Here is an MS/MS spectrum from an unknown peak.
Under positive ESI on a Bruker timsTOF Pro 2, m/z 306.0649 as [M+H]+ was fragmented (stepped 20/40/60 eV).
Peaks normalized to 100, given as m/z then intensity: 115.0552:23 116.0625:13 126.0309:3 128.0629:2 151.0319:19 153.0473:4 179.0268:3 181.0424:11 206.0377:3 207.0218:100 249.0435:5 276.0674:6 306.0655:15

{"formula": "C14H12ClN3O3", "smiles": "Cc1cc2oc(C(=O)Nc3nonc3C)c(C)c2cc1Cl"}
